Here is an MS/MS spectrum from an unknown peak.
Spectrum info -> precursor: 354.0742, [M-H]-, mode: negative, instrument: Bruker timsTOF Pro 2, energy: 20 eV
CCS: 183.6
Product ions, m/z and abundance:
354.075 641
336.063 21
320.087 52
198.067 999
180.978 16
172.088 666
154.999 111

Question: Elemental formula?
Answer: C18H17N3OS2
Question: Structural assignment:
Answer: Cc1c[nH]c(-c2ccccc2NC(=O)C2SCCc3sccc32)n1
Question: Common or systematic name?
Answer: N-[2-(4-methyl-1H-imidazol-2-yl)phenyl]-4H,6H,7H-thieno[3,2-c]thiopyran-4-carboxamide
